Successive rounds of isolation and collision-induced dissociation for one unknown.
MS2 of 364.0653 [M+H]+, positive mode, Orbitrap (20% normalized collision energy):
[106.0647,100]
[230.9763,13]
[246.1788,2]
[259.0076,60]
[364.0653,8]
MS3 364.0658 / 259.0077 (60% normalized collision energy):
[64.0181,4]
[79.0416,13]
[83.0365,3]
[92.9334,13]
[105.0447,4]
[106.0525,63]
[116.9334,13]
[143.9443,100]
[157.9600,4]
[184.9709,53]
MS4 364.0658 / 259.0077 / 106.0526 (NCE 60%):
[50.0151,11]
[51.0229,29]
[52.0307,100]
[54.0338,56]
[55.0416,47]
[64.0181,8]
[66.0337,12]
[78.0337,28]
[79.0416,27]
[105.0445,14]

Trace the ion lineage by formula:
C16H19BrN3O2+, minus C7H7N gives C9H12BrN2O2+
Q: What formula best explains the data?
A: C16H18BrN3O2
Q: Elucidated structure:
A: CCOC(=O)c1nc(N(C)CCc2ccccn2)ccc1Br
